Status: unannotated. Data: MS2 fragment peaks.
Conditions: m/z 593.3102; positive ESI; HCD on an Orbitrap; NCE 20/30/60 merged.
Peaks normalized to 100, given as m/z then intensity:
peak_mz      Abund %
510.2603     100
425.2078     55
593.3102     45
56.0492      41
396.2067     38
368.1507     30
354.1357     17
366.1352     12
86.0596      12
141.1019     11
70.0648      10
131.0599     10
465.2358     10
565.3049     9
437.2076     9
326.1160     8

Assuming [M+H]+, what neutral mass results? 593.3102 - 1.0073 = 592.3029 Da.
Mass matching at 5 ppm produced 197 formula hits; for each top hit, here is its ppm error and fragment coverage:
C29H45FN6O2S2 0.0 ppm, 87%
C29H51ClFN2O3PS -0.2 ppm, 97%
C30H49N4O2PS2 -0.9 ppm, 90%
C27H47F2N4O4PS +0.9 ppm, 85%
C32H36N10O2 +1.1 ppm, 97%
Equal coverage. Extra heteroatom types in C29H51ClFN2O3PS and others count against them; C32H36N10O2 stands (+1.1 ppm, RDBE 20).
My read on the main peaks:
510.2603 C29H32N7O2+, loss of C3H5N3
425.2078 C25H25N6O+, loss of C7H12N4O
368.1507 C22H18N5O+, loss of C10H19N5O
366.1352 C22H16N5O+, loss of C10H21N5O
354.1357 C21H16N5O+, loss of C11H21N5O
86.0596 C4H8NO+, loss of C28H29N9O
56.0492 C3H6N+, loss of C29H31N9O2
Parts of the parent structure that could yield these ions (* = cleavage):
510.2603 *NC(=O)CCCOc1cccc(-c2nc3ccc(-c4nc5ccc(N6CCN(C)CC6)cc5[nH]4)cc3[nH]2)c1
425.2078 *Oc1cccc(-c2nc3ccc(-c4nc5ccc(N6CCN(C)CC6)cc5[nH]4)cc3[nH]2)c1
Confirmed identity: Targapremir-210, C32H36N10O2, CN1CCN(c2ccc3nc(-c4ccc5nc(-c6cccc(OCCCC(=O)NCCCN=[N+]=[N-])c6)[nH]c5c4)[nH]c3c2)CC1
